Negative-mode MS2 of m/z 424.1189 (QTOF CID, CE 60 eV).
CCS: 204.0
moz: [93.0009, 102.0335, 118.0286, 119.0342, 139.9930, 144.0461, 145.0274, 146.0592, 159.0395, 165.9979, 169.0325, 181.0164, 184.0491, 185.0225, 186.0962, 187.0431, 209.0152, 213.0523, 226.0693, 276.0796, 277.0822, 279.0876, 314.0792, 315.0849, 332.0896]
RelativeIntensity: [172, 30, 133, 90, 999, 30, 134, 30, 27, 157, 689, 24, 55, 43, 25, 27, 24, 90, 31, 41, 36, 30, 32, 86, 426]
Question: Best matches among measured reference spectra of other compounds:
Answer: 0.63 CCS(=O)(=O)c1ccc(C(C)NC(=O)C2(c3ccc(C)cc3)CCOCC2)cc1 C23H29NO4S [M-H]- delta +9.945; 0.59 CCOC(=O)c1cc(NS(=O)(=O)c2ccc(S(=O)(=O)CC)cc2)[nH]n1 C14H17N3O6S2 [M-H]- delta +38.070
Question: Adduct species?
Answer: [M-H]-
Question: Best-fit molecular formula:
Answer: C21H22F3NO3S
Question: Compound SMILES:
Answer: CCS(=O)(=O)c1ccc(C(C)NC(=O)C2(c3ccc(C(F)(F)F)cc3)CC2)cc1
Question: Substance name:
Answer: N-{1-[4-(ethanesulfonyl)phenyl]ethyl}-1-[4-(trifluoromethyl)phenyl]cyclopropane-1-carboxamide
